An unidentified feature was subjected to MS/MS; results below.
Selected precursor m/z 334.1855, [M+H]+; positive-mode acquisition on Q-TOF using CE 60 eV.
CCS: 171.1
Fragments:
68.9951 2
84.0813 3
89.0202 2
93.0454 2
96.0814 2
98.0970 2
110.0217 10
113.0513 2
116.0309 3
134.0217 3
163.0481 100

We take [M+H]+, so the intact neutral weighs 334.1855 - 1.0073 = 333.1782 Da.
Searched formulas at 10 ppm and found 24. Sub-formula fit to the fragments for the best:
C14H22F3N5O +1.7 ppm, 100%
C16H23N5O3 -5.6 ppm, 97%
C13H24FN5O4 -9.0 ppm, 96%
Evidence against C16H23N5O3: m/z 68.9951 is matched only by CF3+ from C14H22F3N5O.
Fragment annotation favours C14H22F3N5O, with a +1.7 ppm error and RDBE of 5.
So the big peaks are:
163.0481 C6H6F3N2+, loss of C8H17N3O
134.0217 C5H3F3N+, loss of C9H20N4O
Fragment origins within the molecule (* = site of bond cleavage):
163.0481 *Cc1cc(C(F)(F)F)nn1C
Confirmed: CNC(=O)NCC1CCCCN1Cc1cc(C(F)(F)F)nn1C (C14H22F3N5O).
